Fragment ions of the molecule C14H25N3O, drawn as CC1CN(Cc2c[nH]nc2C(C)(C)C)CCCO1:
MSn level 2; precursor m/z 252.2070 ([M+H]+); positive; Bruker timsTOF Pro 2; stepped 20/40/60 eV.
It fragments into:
137.108 999
116.107 366
122.084 359
95.061 244
252.207 73
121.076 65
83.061 64
72.081 53
109.076 39
98.096 21
